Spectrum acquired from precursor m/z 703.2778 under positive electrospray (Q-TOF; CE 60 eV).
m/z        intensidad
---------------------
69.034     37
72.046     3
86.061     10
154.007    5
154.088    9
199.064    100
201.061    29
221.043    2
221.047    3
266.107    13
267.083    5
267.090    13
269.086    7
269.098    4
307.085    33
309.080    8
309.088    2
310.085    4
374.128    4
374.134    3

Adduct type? [2M+H]+. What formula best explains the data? C17H22ClN3O3. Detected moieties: amide; benzene ring; aryl chloride. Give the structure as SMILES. CN(C)C(=O)c1cc(NC(=O)CCCNC(=O)C2CC2)ccc1Cl.
